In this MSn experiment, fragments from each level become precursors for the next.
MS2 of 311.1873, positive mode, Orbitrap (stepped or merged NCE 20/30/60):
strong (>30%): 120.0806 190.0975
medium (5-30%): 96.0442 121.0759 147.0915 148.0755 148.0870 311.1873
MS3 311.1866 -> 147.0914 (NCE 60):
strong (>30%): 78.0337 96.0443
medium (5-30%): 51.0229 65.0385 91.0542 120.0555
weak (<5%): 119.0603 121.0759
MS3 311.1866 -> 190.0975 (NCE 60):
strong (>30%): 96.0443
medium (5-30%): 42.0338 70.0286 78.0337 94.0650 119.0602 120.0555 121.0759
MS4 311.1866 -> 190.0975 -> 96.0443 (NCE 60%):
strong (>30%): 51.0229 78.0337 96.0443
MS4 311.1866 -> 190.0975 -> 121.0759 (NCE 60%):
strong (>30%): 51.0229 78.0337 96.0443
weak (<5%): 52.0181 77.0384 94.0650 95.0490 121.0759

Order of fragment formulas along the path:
C18H23N4O+ -(C9H12N2O)-> C9H11N2+
C18H23N4O+ -(C8H11N)-> C10H12N3O+ -(C5H6N2)-> C5H6NO+
C18H23N4O+ -(C8H11N)-> C10H12N3O+ -(C3H3NO)-> C7H9N2+
ADDUCT	[M+H]+
FORMULA	C18H22N4O
SMILES	Cc1ccc(N(C)C(=O)N2CCN(c3ccccn3)CC2)cc1
NAME	N-methyl-N-(4-methylphenyl)-4-(pyridin-2-yl)piperazine-1-carboxamide
